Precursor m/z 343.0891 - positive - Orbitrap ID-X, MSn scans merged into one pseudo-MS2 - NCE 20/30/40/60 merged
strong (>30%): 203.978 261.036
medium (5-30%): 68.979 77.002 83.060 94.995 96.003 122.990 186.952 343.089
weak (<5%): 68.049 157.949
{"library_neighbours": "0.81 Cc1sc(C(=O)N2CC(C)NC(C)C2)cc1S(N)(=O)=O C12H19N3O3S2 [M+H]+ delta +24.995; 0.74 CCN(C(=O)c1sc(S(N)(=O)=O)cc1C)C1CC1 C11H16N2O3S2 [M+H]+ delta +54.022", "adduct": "[M+H]+", "formula": "C13H18N4O3S2", "smiles": "S(N)(=O)(=O)c1cc(C)c(C(=O)NCCCn2ccnc2C)s1"}
